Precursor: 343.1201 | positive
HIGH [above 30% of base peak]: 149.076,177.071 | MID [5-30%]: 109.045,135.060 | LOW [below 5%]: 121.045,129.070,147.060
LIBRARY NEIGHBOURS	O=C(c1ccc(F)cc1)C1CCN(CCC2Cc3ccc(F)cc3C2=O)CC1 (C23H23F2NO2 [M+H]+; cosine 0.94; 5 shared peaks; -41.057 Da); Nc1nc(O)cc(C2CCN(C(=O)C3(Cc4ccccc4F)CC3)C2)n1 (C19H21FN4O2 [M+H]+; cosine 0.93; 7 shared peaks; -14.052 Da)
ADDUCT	[M+H]+
CANDIDATE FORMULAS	C17H15FN4O3 (0.0 ppm), C10H23N4O5PS (+0.4 ppm), C9H17ClF2N8O2 (-0.8 ppm), C14H21F3O4S (+4.6 ppm), C20H22OS2 (+4.7 ppm); 40 CHNOPSFCl formulas within 5 ppm
FORMULA	C17H15FN4O3
SMILES	Cn1cc(-c2noc(C3(Cc4ccc(F)cc4)CC3)n2)c(=O)[nH]c1=O
INSTRUMENT	Orbitrap ID-X
COLLISION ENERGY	NCE 30%
